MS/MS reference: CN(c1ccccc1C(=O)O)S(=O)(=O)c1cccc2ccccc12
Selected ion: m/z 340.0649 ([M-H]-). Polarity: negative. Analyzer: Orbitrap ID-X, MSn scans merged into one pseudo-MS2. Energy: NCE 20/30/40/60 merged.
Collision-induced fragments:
m/z          INTENSITY    label
232.1127     999
115.0553     579
106.0661     425          C7H8N-
296.0745     154          C17H14NO2S-
216.0817     121
340.0642     68           C18H14NO4S-
230.0972     68
170.0273     66           C7H8NO2S-
64.9700      64           HO2S-
140.0507     34
191.0165     26           C10H7O2S-
